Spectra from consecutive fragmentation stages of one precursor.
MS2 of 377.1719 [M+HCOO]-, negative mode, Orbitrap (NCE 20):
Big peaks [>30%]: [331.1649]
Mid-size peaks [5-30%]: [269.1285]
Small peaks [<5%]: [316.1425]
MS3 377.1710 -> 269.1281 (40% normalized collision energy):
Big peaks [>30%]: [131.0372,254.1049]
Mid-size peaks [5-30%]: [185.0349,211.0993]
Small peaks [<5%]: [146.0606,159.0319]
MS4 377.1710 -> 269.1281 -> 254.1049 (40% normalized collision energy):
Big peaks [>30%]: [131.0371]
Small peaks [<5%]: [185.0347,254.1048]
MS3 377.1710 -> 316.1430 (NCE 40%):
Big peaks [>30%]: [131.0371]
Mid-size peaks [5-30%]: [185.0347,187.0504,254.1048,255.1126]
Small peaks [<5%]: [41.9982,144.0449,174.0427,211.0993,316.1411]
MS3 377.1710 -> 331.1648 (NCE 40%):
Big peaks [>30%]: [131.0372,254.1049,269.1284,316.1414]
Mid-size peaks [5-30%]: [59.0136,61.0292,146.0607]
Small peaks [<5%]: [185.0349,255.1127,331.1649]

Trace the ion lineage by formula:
C19H25N2O6- -(C3H8O4)-> C16H17N2O2- -(CH3)-> C15H14N2O2-
C19H25N2O6- -(C2H5O2)-> C17H20N2O4-
C19H25N2O6- -(CH2O2)-> C18H23N2O4-
Suggest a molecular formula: C18H24N2O4
Putative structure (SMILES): COc1ccc2cc(C(=O)NCC3(OCCO)CCCC3)[nH]c2c1
